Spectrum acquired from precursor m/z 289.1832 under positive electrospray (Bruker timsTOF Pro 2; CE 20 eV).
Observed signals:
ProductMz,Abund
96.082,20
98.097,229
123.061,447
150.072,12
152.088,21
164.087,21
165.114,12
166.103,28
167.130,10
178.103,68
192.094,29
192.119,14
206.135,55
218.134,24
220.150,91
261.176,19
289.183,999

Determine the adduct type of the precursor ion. [M+H]+. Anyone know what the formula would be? C16H21FN4. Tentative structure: Cc1ccc(F)cc1CN1CCCC(Cn2ccnn2)C1. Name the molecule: 1-[(5-fluoro-2-methylphenyl)methyl]-3-[(1H-1,2,3-triazol-1-yl)methyl]piperidine.
